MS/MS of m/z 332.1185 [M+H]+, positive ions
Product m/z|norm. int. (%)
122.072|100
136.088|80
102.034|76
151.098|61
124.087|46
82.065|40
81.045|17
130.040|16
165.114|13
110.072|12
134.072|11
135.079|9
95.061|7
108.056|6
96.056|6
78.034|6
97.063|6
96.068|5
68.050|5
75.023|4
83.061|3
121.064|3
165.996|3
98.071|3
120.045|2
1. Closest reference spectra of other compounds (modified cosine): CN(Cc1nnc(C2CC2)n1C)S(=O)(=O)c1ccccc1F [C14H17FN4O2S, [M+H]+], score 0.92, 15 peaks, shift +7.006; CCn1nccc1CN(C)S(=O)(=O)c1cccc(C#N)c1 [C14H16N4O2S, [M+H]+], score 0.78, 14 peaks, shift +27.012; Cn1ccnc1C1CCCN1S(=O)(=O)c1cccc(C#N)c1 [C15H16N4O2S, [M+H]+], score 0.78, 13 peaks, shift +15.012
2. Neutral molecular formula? C15H17N5O2S
3. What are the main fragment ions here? 136.088 C7H10N3+; 122.072 C6H8N3+; 102.034 C7H4N+
4. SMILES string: CN(Cc1nnc(C2CC2)n1C)S(=O)(=O)c1ccccc1C#N
5. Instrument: Bruker timsTOF Pro 2
6. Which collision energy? 60 eV
7. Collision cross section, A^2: 169.6
